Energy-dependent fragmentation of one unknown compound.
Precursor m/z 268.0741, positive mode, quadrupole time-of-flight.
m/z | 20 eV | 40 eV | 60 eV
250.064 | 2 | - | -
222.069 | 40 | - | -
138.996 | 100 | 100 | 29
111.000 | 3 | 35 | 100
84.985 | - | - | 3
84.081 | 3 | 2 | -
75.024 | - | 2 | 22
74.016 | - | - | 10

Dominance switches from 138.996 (C7H4ClO+) to 111.000 (C6H4Cl+) across the collision energy range.
Q: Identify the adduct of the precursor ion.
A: [M+H]+
Q: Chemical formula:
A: C13H14ClNO3
Q: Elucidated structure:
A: C(=O)(NC1(C(=O)O)CCCC1)c1ccccc1Cl
Q: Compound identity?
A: 1-(2-chlorobenzamido)cyclopentane-1-carboxylic acid
